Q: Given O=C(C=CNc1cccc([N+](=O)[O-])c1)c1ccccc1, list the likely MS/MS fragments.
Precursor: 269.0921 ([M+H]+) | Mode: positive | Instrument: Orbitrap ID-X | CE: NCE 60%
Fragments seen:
s (>30%) | 95.0487 105.0331 [C7H5O+] 117.0569 [C8H7N+] 145.0519 [C9H7NO+]
m (5-30%) | 77.0382 [C6H5+] 118.0647 [C8H8N+] 133.0518 [C8H7NO+] 134.0596 144.0440 [C9H6NO+] 146.0597 [C9H8NO+] 149.0343 177.0419 204.0808 [C15H10N+] 222.0914 [C15H12NO+]
w (<5%) | 90.0460 91.0538 103.0412 116.0490 [C8H6N+] 206.0963 [C15H12N+] 223.0993 [C15H13NO+]
